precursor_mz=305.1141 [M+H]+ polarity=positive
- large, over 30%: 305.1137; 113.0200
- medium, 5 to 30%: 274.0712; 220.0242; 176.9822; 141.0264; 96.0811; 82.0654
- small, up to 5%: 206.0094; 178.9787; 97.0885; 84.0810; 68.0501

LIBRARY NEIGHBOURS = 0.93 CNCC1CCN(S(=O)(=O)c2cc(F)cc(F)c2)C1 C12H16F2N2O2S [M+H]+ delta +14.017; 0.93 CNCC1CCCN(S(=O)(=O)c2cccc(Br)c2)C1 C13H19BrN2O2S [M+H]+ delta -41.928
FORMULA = C13H18F2N2O2S
PRECURSOR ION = C13H19F2N2O2S+
FRAGMENTS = 274.0712 C12H14F2NO2S+, 220.0242 C8H8F2NO2S+, 176.9822 C6H3F2O2S+, 113.0200 C6H3F2+, 82.0654 C5H8N+
SMILES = Fc1ccc(S(=O)(=O)N2CCCC(CNC)C2)cc1F
INSTRUMENT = Bruker timsTOF Pro 2
COLLISION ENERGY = stepped 20/40/60 eV
CCS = 164.8
